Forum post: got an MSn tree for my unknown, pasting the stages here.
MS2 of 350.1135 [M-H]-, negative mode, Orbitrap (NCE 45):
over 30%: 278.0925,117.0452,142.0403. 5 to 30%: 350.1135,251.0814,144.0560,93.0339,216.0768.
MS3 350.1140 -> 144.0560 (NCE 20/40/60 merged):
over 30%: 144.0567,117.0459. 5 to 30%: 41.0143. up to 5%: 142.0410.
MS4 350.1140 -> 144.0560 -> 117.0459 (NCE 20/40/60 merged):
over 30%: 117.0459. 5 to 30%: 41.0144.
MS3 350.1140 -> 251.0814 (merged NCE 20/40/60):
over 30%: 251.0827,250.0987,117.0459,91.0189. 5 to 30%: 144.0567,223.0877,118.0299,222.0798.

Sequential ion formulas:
C19H16N3O4- -(C11H10O4)-> C8H6N3- -(CHN)-> C7H5N2-
- Neutral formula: C19H17N3O4
- Identify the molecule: ETHYL 4-{[(2H-1,3-BENZODIOXOL-5-YL)METHYL]AMINO}QUINAZOLINE-2-CARBOXYLATE
- Which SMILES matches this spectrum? CCOC(=O)c1nc(NCc2ccc3c(c2)OCO3)c2ccccc2n1
